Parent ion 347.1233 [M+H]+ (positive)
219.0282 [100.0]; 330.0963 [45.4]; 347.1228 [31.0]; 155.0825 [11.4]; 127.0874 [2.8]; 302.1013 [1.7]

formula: C18H19FN2O2S
groups: amide, benzene ring, piperidine, thiophene, aryl fluoride
name: 1-[5-(4-fluorophenyl)-4-methylthiophene-2-carbonyl]piperidine-3-carboxamide
smiles: Cc1cc(C(=O)N2CCCC(C(N)=O)C2)sc1-c1ccc(F)cc1
instrument: Bruker timsTOF Pro 2
collision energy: 20 eV
ccs: 184.1
